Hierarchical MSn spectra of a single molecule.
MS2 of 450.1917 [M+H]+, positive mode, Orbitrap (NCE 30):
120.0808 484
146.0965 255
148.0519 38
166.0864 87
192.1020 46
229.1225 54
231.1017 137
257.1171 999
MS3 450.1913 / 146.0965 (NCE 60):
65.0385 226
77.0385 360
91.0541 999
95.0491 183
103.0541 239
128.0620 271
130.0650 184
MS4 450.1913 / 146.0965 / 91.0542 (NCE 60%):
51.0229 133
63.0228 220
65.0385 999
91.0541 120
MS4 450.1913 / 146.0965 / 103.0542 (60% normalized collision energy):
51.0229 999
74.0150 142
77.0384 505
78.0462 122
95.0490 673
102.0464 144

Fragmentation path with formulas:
C26H28NO6+, minus C16H16O6 gives C10H12N+, minus C3H5N gives C7H7+
C26H28NO6+, minus C16H16O6 gives C10H12N+, minus C2H5N gives C8H7+
1. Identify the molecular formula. C26H27NO6
2. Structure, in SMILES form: Cc1c(OC(C)C(=O)NC(Cc2ccccc2)C(=O)O)ccc2c3c(c(=O)oc12)CCCC3
